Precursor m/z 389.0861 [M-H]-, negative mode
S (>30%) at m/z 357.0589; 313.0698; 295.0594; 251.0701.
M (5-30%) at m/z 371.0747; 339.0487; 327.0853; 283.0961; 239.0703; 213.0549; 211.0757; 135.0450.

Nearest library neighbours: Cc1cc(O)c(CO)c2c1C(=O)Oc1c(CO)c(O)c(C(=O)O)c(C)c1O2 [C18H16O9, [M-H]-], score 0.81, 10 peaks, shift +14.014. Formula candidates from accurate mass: C9H19ClF4N4O6 (+1.2 ppm), C17H17F3O7 (+1.9 ppm), C23H18O4S (+2.0 ppm), C12H18ClF3N4O5 (+4.1 ppm), C19H18O9 (-4.4 ppm); 94 CHNOPSFCl formulas within 5 ppm. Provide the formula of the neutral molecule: C19H18O9. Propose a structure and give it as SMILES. COCc1c(O)c(C(=O)O)c(C)c2c1OC(=O)c1c(C)cc(O)c(CO)c1O2. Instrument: Orbitrap ID-X, MSn scans merged into one pseudo-MS2. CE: NCE 20/30/40/60 merged.
